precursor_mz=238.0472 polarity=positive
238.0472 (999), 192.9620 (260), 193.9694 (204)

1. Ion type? [M+Na]+
2. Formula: C12H9NO3
3. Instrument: Orbitrap ID-X
4. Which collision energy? 20% (normalized)
